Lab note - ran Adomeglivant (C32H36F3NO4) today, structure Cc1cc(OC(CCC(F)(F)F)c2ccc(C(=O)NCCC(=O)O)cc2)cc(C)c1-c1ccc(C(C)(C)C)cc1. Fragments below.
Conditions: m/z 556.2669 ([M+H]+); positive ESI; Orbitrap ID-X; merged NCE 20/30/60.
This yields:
[57.0696, 63] (C4H9+)|[131.0488, 999] (C9H7O+)|[186.0651, 26] (C10H9F3+)|[213.0522, 73] (C11H8F3O+)|[214.0601, 251] (C11H9F3O+)|[215.0678, 53] (C11H10F3O+)|[255.1742, 268] (C18H23O+)|[284.0894, 28] (C14H13F3NO2+)|[302.1000, 103] (C14H15F3NO3+)|[439.2238, 88] (C28H30F3O+)|
[467.2188, 123] (C29H30F3O2+)|[556.2661, 22] (C32H37F3NO4+)
